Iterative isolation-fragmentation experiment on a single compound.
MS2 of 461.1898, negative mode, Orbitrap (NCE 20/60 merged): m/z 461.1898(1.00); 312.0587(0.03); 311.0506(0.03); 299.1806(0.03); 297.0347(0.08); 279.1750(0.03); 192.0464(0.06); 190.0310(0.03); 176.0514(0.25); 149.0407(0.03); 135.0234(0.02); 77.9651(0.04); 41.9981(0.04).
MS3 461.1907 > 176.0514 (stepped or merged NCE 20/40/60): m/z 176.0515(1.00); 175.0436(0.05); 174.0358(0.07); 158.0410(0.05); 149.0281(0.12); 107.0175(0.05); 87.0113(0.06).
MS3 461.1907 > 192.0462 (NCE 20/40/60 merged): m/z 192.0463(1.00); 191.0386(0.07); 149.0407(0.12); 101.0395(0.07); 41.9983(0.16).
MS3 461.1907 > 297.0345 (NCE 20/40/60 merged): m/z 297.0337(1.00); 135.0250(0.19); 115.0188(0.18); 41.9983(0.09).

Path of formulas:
C24H30FN2O4S- -(C14H23NO3S)-> C10H7FNO-
C24H30FN2O4S- -(C14H23NO2S)-> C10H7FNO2-
Q: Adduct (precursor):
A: [M-H]-
Q: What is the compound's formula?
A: C24H31FN2O4S
Q: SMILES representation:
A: O=C(NS(=O)(=O)N1CCC1)c1cc(C2CC2)c(OCC23CC4CC(CC(C4)C2)C3)cc1F
